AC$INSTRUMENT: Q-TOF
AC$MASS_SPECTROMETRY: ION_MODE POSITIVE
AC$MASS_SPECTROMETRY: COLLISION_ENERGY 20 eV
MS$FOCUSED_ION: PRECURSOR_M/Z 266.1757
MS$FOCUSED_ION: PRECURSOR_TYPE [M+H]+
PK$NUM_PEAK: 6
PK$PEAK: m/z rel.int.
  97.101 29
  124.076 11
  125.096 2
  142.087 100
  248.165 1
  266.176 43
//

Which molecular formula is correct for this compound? C15H23NO3. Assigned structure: O=C(O)C1CC2CCC1N2C(=O)C1CCCCCC1.
